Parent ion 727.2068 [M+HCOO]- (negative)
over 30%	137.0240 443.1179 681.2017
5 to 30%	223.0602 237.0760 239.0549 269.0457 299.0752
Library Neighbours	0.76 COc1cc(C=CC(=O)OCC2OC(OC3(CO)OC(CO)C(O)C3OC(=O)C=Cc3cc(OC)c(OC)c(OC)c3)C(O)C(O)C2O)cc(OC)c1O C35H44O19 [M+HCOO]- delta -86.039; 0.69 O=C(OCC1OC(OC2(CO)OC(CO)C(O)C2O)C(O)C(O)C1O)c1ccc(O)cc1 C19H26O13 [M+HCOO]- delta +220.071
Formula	C31H38O17
Class	Hydroxycinnamic acids and derivatives
Smiles	COc1cc(C=CC(=O)OC2C(O)C(CO)OC2(CO)OC2OC(COC(=O)c3ccc(O)cc3)C(O)C(O)C2O)cc(OC)c1OC
Name	Tenuifoliside A
Main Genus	Polygala
Instrument	Orbitrap ID-X
Collision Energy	20% (normalized)
